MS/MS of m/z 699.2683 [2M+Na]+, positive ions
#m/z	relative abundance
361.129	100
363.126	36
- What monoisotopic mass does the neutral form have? 338.1397
- Proposed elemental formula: C17H23ClN2O3
- Precursor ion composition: C34H46Cl2N4NaO6+
- Instrument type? Bruker timsTOF Pro 2
- Energy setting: 40 eV
- CCS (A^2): 255.1
